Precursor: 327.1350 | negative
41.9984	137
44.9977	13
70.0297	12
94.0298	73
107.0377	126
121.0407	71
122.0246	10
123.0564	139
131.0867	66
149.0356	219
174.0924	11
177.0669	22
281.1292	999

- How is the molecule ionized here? [M+HCOO]-
- Composition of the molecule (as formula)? C17H18N2O2
- Assign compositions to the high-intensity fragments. 281.1292 C17H17N2O2-, 149.0356 C7H5N2O2-, 123.0564 C6H7N2O-
- What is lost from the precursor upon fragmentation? CH2O2 (formic acid from the adduct) to 281.1292
- Please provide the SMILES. C1(C)(c2ccccc2)CC1C(=O)NCc1cncc(O)c1
- Instrument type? Orbitrap ID-X, MSn scans merged into one pseudo-MS2
- Which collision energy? NCE 15/20/40/60 merged
